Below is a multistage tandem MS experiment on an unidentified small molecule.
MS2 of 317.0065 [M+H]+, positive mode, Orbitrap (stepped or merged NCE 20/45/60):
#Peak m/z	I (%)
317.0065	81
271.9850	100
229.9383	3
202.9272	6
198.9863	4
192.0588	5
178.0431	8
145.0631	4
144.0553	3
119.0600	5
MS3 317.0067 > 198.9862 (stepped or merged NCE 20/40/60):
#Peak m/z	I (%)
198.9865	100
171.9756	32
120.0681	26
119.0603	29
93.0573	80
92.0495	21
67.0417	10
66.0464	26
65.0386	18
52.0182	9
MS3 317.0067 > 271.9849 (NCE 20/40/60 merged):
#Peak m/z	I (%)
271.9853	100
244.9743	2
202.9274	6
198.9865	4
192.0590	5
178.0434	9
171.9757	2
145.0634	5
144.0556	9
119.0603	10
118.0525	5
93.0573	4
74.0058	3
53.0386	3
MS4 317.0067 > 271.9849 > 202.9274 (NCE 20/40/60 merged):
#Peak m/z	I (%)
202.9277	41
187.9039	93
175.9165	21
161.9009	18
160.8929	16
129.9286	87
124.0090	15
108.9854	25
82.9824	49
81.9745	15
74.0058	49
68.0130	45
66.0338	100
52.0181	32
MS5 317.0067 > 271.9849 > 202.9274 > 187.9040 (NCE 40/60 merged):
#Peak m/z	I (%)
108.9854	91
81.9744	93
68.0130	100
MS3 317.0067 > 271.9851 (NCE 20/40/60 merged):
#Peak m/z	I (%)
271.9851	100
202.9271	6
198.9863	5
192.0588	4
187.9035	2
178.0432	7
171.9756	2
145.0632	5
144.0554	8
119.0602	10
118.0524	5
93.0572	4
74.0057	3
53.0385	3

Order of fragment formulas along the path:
C10H14BrN4OS+ -(CH3NO)-> C9H11BrN3S+ -(C4H7N)-> C5H4BrN2S+ -(CH3)-> C4HBrN2S+
1. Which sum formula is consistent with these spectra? C10H13BrN4OS
2. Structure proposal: CSc1ncc(Br)c(N2CCCC2C(N)=O)n1
